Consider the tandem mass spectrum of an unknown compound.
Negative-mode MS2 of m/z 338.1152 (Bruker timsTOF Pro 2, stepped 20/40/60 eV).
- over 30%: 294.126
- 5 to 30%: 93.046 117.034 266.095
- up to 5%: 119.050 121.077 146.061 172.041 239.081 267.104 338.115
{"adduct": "[M-H]-", "formula": "C18H17N3O4", "smiles": "O=C(NCc1c(C(=O)O)oc2ccccc12)c1cnn(C2CCC2)c1"}
